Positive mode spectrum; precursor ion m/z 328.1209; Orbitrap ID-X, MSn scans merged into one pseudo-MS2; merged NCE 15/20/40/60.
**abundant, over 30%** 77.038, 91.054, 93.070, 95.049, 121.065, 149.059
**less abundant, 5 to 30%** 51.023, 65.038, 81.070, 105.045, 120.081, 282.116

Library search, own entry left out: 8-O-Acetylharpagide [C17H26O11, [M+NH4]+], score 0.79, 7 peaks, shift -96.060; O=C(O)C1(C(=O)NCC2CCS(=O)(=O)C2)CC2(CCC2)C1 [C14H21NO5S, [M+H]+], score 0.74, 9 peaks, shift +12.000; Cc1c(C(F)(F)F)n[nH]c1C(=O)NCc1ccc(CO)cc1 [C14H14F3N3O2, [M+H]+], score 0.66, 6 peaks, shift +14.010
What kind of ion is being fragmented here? [M+H]+
Candidate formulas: C15H21NO5S (-1.3 ppm), C12H19F2NO7 (+2.0 ppm), C13H15F2N5O3 (-2.1 ppm); 22 CHNOPSFCl formulas within 5 ppm
Formula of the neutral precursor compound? C15H21NO5S
Count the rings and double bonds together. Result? 6
Suggested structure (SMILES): Cc1cccc(C(NS(=O)(=O)CC2CCCCO2)C(=O)O)c1
